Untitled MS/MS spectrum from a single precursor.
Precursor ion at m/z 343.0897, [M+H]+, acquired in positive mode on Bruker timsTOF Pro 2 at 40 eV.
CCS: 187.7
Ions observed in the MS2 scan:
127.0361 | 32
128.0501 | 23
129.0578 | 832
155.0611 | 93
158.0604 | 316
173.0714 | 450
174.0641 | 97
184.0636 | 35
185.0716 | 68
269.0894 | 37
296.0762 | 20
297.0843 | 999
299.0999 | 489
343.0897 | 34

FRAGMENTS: 299.0999 C17H13F2N2O+, 297.0843 C17H11F2N2O+, 173.0714 C10H9N2O+, 158.0604 C10H8NO+, 129.0578 C9H7N+
NEUTRAL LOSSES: CO2 (carbon dioxide) to 299.0999, CH2O2 (formic acid (or H2O + CO)) to 297.0843
FORMULA: C18H12F2N2O3
SMILES: O=C(NC(C(=O)O)c1ccc(F)c(F)c1)c1ccc2ncccc2c1
